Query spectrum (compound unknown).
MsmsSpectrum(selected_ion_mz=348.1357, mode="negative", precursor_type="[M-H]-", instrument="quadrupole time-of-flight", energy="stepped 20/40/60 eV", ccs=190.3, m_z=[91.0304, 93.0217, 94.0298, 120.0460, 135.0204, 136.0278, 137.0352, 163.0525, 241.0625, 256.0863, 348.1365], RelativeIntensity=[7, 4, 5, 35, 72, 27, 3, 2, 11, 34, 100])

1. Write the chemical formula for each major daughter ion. 241.0625 C13H9N2O3-; 136.0278 C6H4N2O2-; 135.0204 C6H3N2O2-; 94.0298 C5H4NO-; 93.0217 C5H3NO-; 91.0304 C5H3N2-
2. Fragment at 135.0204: C6H3N2O2-
3. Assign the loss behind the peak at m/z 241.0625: C7H9N
4. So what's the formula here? C20H19N3O3
5. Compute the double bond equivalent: 13
6. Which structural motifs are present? amide, phenol, benzene ring, pyridine
7. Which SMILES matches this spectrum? CC(NC(=O)c1ccc(O)nc1)c1ccc(OCc2cccnc2)cc1
8. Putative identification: 6-hydroxy-N-(1-{4-[(pyridin-3-yl)methoxy]phenyl}ethyl)pyridine-3-carboxamide
